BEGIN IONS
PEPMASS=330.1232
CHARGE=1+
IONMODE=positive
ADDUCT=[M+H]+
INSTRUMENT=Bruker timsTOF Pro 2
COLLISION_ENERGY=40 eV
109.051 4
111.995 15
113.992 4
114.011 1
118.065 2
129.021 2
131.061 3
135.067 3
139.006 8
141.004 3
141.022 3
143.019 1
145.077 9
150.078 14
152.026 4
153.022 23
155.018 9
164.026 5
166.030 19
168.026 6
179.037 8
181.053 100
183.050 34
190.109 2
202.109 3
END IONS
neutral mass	329.1156
formula	C15H16ClN7
smiles	Cc1cc(NC2CCN(c3ncccc3Cl)C2)n2ncnc2n1
